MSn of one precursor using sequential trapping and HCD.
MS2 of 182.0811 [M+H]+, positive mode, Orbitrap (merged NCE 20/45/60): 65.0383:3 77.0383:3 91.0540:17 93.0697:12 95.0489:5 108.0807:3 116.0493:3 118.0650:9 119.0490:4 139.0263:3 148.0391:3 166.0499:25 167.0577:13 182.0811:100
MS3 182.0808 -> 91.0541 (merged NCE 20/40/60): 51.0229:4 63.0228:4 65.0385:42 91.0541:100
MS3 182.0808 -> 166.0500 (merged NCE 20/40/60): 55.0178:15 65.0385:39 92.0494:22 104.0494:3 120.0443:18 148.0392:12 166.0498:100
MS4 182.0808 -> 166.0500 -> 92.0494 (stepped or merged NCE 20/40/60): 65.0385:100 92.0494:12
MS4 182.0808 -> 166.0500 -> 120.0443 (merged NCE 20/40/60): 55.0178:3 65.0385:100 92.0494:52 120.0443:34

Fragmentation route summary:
C9H12NO3+ -(CH4)-> C8H8NO3+ -(C2H2O3)-> C6H6N+
C9H12NO3+ -(CH4)-> C8H8NO3+ -(CH2O2)-> C7H6NO+
Molecular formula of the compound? C9H11NO3
SMILES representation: CC(C)c1cc(C(=O)O)cc(=O)[nH]1
